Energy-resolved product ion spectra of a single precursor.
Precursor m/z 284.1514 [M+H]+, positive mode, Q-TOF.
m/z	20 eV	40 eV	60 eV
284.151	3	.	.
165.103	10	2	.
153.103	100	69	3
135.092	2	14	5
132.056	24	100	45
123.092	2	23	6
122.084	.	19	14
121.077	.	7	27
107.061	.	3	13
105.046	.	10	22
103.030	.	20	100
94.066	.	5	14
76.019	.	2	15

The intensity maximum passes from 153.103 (C8H13N2O+) at low energy to 103.030 (C6H3N2+) at high energy.
Major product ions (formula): 165.103 C9H13N2O+; 153.103 C8H13N2O+; 135.092 C8H11N2+; 132.056 C7H6N3+; 123.092 C7H11N2+; 122.084 C7H10N2+; 121.077 C7H9N2+; 107.061 C6H7N2+
Top-ranked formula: C15H17N5O
Proposed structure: Cn1nccc1C1OCCC1CNc1ccc(C#N)cn1
